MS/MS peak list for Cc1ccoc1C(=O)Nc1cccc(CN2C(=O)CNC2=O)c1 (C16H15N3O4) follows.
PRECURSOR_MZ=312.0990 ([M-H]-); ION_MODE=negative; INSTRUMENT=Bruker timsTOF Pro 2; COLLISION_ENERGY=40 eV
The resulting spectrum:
peak_mz = [81.0346, 99.0196, 118.0288, 144.0444, 145.0417, 227.0872, 230.0573, 230.0706, 241.0975, 255.0784];
RelativeIntensity = [0.23, 1.00, 0.09, 0.03, 0.03, 0.02, 0.25, 0.06, 0.04, 0.06];
assignment = ["C5H5O-", "C3H3N2O2-", "C7H4NO-", "C9H6NO-", "C8H5N2O-", "", "C11H8N3O3-", "", "C14H13N2O2-", "C14H11N2O3-"]
Ion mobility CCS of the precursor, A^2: 173.4
